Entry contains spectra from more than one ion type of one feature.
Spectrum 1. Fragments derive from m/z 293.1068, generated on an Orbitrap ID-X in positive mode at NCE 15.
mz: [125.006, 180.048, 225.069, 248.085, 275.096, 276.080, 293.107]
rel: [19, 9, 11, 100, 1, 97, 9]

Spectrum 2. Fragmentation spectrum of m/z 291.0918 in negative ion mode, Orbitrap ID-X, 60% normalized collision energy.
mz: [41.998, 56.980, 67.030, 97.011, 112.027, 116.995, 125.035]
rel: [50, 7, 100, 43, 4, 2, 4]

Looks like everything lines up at 292.0995 from 293.1068 as [M+H]+, 292.0991 from 291.0918 as [M-H]- neutral.
1. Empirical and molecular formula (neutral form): C13H16N4O2S
2. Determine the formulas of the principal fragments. from the [M+H]+ precursor, 276.080 C13H14N3O2S+, 248.085 C12H14N3OS+, 225.069 C10H13N2O2S+, 180.048 C9H10NOS+, 125.006 C6H5OS+
3. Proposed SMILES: Cc1csc(C(=O)NC(C)(Cn2cccn2)C(N)=O)c1
